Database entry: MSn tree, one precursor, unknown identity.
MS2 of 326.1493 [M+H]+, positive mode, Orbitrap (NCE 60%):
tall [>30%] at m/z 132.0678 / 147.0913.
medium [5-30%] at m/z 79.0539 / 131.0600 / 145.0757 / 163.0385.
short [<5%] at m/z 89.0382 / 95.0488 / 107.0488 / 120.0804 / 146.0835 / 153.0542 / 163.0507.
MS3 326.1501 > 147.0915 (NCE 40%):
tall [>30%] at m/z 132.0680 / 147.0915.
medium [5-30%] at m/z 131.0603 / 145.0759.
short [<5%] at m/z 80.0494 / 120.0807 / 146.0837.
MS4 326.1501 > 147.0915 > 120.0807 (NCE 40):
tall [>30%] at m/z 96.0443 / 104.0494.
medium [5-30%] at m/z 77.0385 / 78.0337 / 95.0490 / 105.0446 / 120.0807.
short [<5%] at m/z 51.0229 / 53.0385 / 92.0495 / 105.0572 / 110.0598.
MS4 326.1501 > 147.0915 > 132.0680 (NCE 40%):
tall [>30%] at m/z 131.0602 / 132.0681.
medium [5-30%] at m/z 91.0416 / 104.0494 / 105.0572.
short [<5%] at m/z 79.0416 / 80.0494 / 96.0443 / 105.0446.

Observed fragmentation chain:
C18H20N3O3+ -(C9H9NO3)-> C9H11N2+ -(CHN)-> C8H10N+
C18H20N3O3+ -(C9H9NO3)-> C9H11N2+ -(CH3)-> C8H8N2+
What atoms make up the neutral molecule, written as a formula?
C18H19N3O3
In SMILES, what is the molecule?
Cc1ccnc(C(NC(=O)c2ccc(CC(=O)O)cc2)C2CC2)n1
